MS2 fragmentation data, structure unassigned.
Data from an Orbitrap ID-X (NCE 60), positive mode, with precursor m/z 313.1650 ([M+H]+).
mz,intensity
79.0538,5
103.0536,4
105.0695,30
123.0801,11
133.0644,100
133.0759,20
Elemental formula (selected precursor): C17H21N4O2+
Assigned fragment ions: 133.0644 C9H9O+; 105.0695 C8H9+; 103.0536 C8H7+
Identify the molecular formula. C17H20N4O2
Degree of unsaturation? 10
What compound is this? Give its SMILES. c1nccnc1C(=O)NCCCNC(=O)c1ccc(C)c(C)c1
